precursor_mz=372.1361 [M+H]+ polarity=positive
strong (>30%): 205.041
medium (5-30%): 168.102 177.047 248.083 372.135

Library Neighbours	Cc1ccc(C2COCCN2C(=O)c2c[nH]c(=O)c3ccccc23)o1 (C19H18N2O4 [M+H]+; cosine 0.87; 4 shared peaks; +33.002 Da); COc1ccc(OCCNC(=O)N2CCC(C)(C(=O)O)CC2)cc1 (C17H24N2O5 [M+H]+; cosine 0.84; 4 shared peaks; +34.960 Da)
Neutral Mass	371.1281
Formula	C19H18FN3O4
Precursor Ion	C19H19FN3O4+
Fragments	248.083 C12H11FN3O2+, 205.041 C10H6FN2O2+, 168.102 C9H14NO2+
Groups	amide; methoxy; benzene ring; pyrimidine; aryl fluoride
Smiles	COc1ccccc1OCCNC(=O)Cn1cnc2cc(F)ccc2c1=O
Name	2-(7-fluoro-4-oxo-3,4-dihydroquinazolin-3-yl)-N-[2-(2-methoxyphenoxy)ethyl]acetamide
Instrument	Bruker timsTOF Pro 2
Collision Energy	20 eV
Ccs	181.3
